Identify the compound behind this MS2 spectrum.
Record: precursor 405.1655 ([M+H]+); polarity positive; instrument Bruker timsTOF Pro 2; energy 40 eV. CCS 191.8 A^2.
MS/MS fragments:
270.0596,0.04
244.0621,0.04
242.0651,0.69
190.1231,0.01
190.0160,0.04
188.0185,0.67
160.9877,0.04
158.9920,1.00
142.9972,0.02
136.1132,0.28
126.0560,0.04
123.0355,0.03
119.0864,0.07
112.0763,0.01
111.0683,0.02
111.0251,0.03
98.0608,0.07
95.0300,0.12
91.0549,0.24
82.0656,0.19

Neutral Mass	404.1570
Precursor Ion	C21H26FN2O3S+
Formula	C21H25FN2O3S
Rdbe	10
Groups	amide; sulfonamide; benzene ring; piperidine; aryl fluoride
Name	1-(2-fluorobenzenesulfonyl)-N-(3-phenylpropyl)piperidine-4-carboxamide
Smiles	O=C(NCCCc1ccccc1)C1CCN(S(=O)(=O)c2ccccc2F)CC1
